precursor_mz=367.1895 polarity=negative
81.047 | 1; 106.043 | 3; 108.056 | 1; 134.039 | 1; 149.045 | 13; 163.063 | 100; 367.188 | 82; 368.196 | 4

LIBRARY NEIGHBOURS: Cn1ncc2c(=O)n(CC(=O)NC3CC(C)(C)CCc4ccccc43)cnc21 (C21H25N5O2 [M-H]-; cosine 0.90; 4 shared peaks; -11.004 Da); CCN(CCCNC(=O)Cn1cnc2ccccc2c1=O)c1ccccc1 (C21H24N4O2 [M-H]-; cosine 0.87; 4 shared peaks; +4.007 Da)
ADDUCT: [M-H]-
FORMULA: C19H24N6O2
FRAGMENTS: 163.063 C7H7N4O-; 149.045 C6H5N4O-
RDBE: 11
SMILES: c1cccc(N(CC)CCNC(=O)Cn2cnc3c(cnn3C)c2=O)c1C
INSTRUMENT: Bruker timsTOF Pro 2
COLLISION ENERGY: stepped 20/40/60 eV
CCS: 189.9
